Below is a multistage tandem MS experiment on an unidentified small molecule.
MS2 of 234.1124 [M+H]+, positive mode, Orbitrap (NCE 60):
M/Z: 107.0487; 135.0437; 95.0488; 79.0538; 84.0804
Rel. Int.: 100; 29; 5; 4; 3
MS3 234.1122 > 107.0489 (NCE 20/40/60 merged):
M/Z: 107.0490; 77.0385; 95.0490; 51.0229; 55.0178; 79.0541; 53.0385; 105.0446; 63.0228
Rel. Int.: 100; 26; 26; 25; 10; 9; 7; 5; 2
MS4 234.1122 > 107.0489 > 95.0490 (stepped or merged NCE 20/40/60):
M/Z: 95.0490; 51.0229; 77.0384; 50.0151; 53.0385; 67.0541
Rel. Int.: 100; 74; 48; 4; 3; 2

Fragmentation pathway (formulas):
C13H16NO3+ -(C6H9NO2)-> C7H7O+ -(C)-> C6H7O+
Elemental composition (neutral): C13H15NO3. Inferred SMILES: O=C1CCCCN1Cc1ccc(C(=O)O)cc1.
